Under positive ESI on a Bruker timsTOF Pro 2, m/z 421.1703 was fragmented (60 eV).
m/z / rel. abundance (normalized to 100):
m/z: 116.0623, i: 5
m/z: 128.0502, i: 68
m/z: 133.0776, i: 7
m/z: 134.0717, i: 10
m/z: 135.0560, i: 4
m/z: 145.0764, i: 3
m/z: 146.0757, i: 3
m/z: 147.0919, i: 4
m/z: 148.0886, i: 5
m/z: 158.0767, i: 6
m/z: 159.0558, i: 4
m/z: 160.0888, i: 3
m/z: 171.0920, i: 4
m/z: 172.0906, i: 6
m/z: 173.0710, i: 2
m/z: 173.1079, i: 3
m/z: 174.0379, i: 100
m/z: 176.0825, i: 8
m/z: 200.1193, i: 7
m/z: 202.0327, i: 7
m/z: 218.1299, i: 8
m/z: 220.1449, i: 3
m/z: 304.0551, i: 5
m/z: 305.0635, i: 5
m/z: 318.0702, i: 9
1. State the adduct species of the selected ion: [M+H]+
2. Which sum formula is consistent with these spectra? C23H24N4O2S
3. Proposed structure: Cc1c(C#N)c(NC(=O)CSc2ccc3ccccc3n2)n(CC2CCCO2)c1C
